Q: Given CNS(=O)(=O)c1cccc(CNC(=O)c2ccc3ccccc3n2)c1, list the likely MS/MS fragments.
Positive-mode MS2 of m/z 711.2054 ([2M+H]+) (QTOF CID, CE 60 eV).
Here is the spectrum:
tall (30-100%) at m/z 128.0490 / 184.0423.
medium (5-30%) at m/z 65.0387 / 91.0533 / 156.0437.
Ion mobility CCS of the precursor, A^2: 239.5
